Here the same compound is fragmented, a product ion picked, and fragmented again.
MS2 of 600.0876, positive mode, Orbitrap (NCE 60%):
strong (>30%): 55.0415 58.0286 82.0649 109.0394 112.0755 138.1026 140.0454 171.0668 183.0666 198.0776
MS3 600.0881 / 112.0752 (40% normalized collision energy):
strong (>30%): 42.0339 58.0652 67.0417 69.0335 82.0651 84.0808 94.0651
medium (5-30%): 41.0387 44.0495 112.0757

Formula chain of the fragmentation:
C24H24BrClN9O3+, minus C18H14BrClN8O2 gives C6H10NO+
ADDUCT: [M]+
FORMULA: C24H24BrClN9O3+
SMILES: Cn1cnc([N+](=O)[O-])c1C[N+](C)(C)CC=CC(=O)Nc1cc2c(Nc3ccc(Cl)c(Br)c3)ncnc2cn1
NAME: Tarloxotinib
